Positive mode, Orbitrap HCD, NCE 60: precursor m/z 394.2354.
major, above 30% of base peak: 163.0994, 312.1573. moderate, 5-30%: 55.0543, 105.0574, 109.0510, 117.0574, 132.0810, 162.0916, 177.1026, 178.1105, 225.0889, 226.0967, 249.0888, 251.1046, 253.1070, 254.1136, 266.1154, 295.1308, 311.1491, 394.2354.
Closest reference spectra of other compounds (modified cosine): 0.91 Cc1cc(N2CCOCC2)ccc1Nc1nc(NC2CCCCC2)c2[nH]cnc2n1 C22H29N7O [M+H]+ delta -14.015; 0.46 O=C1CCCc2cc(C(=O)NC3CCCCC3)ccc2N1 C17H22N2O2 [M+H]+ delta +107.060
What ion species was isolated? [M+H]+
What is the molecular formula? C21H27N7O
Major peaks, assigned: 312.1573 C15H18N7O+, 225.0889 C11H9N6+, 163.0994 C10H13NO+
Which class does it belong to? Morpholines
Putative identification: Reversine
What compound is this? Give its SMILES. c1nc2nc(Nc3ccc(N4CCOCC4)cc3)nc(NC3CCCCC3)c2[nH]1
